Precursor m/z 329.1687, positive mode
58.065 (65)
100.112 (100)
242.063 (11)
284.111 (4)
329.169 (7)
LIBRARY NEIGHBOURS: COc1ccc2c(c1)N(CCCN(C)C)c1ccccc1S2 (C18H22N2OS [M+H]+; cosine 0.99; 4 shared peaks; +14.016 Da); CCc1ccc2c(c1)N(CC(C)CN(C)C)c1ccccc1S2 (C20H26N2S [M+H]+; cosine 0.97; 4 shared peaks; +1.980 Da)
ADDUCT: [M+H]+
NEUTRAL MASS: 328.1609
FORMULA: C19H24N2OS
RDBE: 9
SMILES: COc1ccc2c(c1)N(CC(C)CN(C)C)c1ccccc1S2
NAME: Levomepromazine
INSTRUMENT: Orbitrap ID-X
COLLISION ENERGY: NCE 30%
